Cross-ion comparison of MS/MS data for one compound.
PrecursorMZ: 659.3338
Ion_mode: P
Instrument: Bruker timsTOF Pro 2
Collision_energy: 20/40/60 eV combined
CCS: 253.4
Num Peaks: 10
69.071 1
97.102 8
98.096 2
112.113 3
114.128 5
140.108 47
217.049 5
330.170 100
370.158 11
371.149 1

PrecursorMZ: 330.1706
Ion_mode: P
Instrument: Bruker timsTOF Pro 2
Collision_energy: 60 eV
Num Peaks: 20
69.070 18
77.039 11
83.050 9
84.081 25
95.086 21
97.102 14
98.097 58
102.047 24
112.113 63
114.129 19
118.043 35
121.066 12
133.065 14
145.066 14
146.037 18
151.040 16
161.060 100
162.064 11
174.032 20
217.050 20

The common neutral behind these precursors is 329.1633 from 659.3338 as [2M+H]+, 329.1633 from 330.1706 as [M+H]+.
{"formula": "C19H23NO4", "fragments": "from the [M+H]+ precursor, 161.060 C10H9O2+; 118.043 C8H6O+; 112.113 C7H14N+; 98.097 C6H12N+; 84.081 C5H10N+", "smiles": "COc1ccc2c(CC(=O)N3CC(C)CC(C)C3)cc(=O)oc2c1"}
